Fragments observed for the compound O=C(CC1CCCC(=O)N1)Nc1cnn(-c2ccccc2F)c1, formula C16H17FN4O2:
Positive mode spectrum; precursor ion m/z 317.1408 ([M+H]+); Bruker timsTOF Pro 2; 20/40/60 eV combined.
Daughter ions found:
70.066 = 6 C4H8N+
98.061 = 80 C5H8NO+
122.041 = 7
124.056 = 18
140.071 = 8 C7H10NO2+
151.067 = 13
158.072 = 5
161.052 = 6 C9H6FN2+
178.078 = 100 C9H9FN3+
202.078 = 6 C11H9FN3+
220.089 = 77 C11H11FN3O+
317.142 = 67 C16H18FN4O2+
